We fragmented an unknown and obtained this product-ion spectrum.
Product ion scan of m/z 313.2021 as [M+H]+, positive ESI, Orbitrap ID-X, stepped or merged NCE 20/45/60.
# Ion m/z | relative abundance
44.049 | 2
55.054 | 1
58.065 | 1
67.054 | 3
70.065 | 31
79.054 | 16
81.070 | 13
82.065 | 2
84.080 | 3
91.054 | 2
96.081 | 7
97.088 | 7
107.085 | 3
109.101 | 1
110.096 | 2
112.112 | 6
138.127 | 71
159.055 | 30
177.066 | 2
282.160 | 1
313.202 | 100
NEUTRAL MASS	312.1950
PRECURSOR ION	C18H25N4O+
FRAGMENTS	159.055 C9H7N2O+; 138.127 C9H16N+; 70.065 C4H8N+
DIAGNOSTIC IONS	84.080 = tetrahydropyridinium (piperidine type)
FORMULA	C18H24N4O
RDBE	9
CLASS	Organoheterocyclic compounds > Benzopyrazoles > Indazoles
GROUPS	amide; tertiary amine; benzene ring; piperidine; pyrazole
SMILES	CN1C2CCCC1CC(NC(=O)c1nn(C)c3ccccc13)C2
NAME	granisetron
